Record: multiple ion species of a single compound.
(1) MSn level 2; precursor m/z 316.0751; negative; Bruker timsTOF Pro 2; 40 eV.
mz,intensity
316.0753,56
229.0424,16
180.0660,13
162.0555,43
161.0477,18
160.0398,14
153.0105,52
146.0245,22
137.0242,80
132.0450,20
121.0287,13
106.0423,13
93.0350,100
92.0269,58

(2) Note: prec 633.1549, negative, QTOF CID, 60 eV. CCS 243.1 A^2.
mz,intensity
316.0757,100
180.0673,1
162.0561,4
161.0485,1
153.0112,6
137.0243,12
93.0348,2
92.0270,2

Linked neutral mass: 317.0824 from 316.0751 as [M-H]-, 317.0811 from 633.1549 as [2M-H]-
Best-fit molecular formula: C17H16ClNO3. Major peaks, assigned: from the [2M-H]- precursor, 316.0757 C17H15ClNO3-; 162.0561 C9H8NO2-; 153.0112 C8H6ClO-. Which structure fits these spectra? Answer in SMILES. O=C(c1cccc(O)c1)N1CCOC(c2ccc(Cl)cc2)C1.
